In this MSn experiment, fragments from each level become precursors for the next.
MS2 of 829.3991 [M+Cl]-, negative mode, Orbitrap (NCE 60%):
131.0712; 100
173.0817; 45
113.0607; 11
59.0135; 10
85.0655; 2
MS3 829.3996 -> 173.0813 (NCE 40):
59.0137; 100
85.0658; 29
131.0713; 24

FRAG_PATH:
C38H66ClO17- -(C30H53ClO13)-> C8H13O4-
Question: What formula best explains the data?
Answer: C38H66O17
Question: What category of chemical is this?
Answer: Hexacarboxylic acids and derivatives
Question: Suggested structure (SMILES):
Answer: CCC(C)C(OC(C)=O)C(=O)OC(C(=O)OC(C(=O)OC(C(=O)OC(C(=O)OCC(O)C(O)C(O)C(O)CO)C(C)CC)C(C)CC)C(C)CC)C(C)CC
